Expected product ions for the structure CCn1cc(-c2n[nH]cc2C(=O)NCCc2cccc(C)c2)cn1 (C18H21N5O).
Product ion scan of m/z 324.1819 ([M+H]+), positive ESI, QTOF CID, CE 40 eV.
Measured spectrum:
STRONG (>30%)	161.047 [C7H5N4O+] 189.078 [C9H9N4O+]
MEDIUM (5-30%)	91.055 [C7H7+] 117.070 [C9H9+] 119.086 [C9H11+] 134.036 [C6H4N3O+] 162.067
WEAK (<5%)	134.072 143.035 [C7H3N4+] 146.072 [C8H8N3+] 159.067 [C8H7N4+] 171.067 [C9H7N4+]
